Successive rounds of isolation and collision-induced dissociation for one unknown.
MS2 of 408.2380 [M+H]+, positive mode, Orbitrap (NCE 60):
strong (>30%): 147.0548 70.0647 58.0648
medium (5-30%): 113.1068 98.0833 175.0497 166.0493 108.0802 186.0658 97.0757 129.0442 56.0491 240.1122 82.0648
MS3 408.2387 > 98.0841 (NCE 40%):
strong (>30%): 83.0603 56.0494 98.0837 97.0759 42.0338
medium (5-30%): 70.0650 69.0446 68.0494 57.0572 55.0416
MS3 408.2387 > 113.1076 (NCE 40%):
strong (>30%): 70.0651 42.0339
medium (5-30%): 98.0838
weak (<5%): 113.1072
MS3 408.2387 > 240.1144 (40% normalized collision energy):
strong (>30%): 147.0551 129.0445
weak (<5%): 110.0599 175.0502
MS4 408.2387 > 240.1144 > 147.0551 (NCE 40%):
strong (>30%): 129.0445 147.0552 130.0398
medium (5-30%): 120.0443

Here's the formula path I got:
C23H30N5O2+ -(C18H20N3O2)-> C5H10N2+
C23H30N5O2+ -(C17H17N3O2)-> C6H13N2+
C23H30N5O2+ -(C9H16N2O)-> C14H14N3O+
{"formula": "C23H29N5O2", "smiles": "CN1CCN(CC#CCOC2CCN(C(=O)c3cnc4ccccc4n3)CC2)CC1"}
